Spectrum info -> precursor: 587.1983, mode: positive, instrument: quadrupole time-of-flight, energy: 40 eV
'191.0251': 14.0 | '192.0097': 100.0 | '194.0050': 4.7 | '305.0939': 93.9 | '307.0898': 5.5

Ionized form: [2M+Na]+. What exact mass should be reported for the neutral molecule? 282.1038. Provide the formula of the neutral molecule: C13H18N2O3S. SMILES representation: CCCC(C)(NC(=O)c1csc(C2CC2)n1)C(=O)O.
